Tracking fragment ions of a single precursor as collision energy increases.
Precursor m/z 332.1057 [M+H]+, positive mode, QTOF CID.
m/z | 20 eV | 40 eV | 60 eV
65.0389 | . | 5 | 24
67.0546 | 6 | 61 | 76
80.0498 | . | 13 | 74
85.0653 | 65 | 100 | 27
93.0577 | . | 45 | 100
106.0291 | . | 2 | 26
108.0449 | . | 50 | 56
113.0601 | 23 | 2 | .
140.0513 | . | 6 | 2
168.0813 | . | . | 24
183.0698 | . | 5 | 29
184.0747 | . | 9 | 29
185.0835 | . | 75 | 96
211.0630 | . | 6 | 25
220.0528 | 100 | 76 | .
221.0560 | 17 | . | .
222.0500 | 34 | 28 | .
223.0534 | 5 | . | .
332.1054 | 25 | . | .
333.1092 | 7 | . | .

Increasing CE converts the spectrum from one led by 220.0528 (C12H11ClNO+) to one led by 93.0577 (C6H7N+).
Question: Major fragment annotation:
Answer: 220.0528 C12H11ClNO+, 211.0630 C13H9NO2+, 185.0835 C12H11NO+, 184.0747 C12H10NO+, 183.0698 C12H9NO+, 168.0813 C12H10N+, 113.0601 C6H9O2+, 108.0449 C6H6NO+
Question: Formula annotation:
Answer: C18H18ClNO3
Question: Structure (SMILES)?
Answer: C1CC(C(=O)Nc2ccccc2Oc2ccccc2Cl)CCO1
Question: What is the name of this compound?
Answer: N-[2-(2-chlorophenoxy)phenyl]oxane-4-carboxamide
